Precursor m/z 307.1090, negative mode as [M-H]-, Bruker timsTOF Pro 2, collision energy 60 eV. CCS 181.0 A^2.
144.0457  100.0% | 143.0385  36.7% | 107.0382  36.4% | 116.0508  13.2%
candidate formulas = C18H16N2O3 (+0.6 ppm), C8H14F2N8O3 (+1.9 ppm), C17H21ClO3 (-5.3 ppm), C16H15F3N2O (+8.5 ppm); 45 CHNOPSFCl formulas within 10 ppm
formula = C18H16N2O3
smiles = CCOc1ccc(NC(=O)c2c[nH]c(=O)c3ccccc23)cc1
